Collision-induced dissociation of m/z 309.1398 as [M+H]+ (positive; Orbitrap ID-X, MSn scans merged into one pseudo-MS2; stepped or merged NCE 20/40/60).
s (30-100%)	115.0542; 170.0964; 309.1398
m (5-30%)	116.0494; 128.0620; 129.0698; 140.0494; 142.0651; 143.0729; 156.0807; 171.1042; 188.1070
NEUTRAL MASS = 308.1325
FORMULA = C19H17FN2O
FRAGMENTS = 171.1042 C12H13N+; 170.0964 C12H12N+; 156.0807 C11H10N+; 143.0729 C10H9N+; 142.0651 C10H8N+; 140.0494 C10H6N+
GROUPS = amide; benzene ring; pyridine; aryl fluoride
SMILES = CCc1nc2ccccc2c(C(=O)Nc2ccc(F)cc2)c1C
